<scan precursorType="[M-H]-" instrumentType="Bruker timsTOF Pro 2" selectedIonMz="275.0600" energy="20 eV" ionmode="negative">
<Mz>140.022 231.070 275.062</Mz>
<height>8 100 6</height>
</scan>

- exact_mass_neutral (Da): 276.0666
- Fragmentation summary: 231.070 C13H12ClN2-
- State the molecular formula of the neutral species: C14H13ClN2O2
- Note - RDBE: 9
- Identify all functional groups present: carboxylic acid, benzene ring, pyrazole, aryl chloride
- Please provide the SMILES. Cc1ccc(-n2ncc(C(=O)O)c2C2CC2)cc1Cl
